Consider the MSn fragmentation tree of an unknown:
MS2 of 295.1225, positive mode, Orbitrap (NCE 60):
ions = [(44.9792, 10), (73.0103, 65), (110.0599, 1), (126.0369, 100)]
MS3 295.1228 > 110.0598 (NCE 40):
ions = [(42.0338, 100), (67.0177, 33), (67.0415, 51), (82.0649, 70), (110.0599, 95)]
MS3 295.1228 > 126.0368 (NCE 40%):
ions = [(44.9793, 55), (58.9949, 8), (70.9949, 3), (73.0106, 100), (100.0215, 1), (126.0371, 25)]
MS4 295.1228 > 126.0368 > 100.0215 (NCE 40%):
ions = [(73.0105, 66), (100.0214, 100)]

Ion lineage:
C13H19N4O2S+ -(C7H11N3OS)-> C6H8NO+
C13H19N4O2S+ -(C7H11N3O2)-> C6H8NS+ -(C2H2)-> C4H6NS+
Precursor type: [M+H]+
Q: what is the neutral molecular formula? C13H18N4O2S
Structure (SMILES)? CCc1onc(C)c1NC(=O)NC(C)c1ncc(C)s1
